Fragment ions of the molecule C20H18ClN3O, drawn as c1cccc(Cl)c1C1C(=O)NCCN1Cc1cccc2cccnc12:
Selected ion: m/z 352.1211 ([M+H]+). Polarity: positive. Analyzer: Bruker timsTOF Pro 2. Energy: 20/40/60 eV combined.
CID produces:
<m_z>352.121 334.112 324.126 210.056 175.087 147.093 142.066 141.058 116.051 115.055</m_z>
<int>0.51 0.05 0.12 0.15 0.19 0.08 1.00 0.09 0.04 0.08</int>
<ion>"C20H19ClN3O+" "C20H17ClN3+" "C19H19ClN3+" "C10H11ClN2O+" "C10H11N2O+" "" "C10H8N+" "C10H7N+" "C8H6N+" ""</ion>
